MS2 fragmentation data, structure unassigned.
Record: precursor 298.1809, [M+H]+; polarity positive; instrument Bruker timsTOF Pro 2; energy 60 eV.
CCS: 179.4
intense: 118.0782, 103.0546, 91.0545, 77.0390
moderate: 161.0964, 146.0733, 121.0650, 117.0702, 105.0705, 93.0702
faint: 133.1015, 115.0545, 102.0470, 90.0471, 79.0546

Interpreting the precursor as [M+H]+ gives M = 298.1809 - 1.0073, i.e. 297.1736 Da.
Even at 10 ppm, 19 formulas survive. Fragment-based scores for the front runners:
C16H24FNO3 -1.3 ppm, 99%
C19H23NO2 +2.5 ppm, 100%
C14H24ClN5 +5.4 ppm, 99%
C12H20FN7O +7.7 ppm, 100%
C16H27NO2S -8.8 ppm, 99%
Coverage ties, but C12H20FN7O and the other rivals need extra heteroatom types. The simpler C19H23NO2 is right (+2.5 ppm; RDBE 9).
Assigned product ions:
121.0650 C8H9O+, loss of C11H15NO
118.0782 C9H10+, loss of C10H14NO2
105.0705 C8H9+, loss of C11H15NO2
103.0546 C8H7+, loss of C11H17NO2
93.0702 C7H9+, loss of C12H15NO2
91.0545 C7H7+, loss of C12H17NO2; benzyl/tropylium
77.0390 C6H5+, loss of C13H19NO2; phenyl
For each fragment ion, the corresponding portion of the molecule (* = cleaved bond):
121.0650 *CCc1ccc(O)cc1
105.0705 *CCc1ccc(*)cc1
103.0546 *CCc1ccc(*)cc1
93.0702 *Cc1ccc(*)cc1
Answer: C19H23NO2, CC(C)(C)c1ccc(C(=O)NCCc2ccc(O)cc2)cc1
